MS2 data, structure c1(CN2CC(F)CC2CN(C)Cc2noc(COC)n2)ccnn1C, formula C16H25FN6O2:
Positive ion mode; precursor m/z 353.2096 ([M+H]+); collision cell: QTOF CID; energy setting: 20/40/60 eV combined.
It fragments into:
95.061	100
152.119	2
196.125	62
239.167	6
353.210	12
CCS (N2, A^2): 173.2
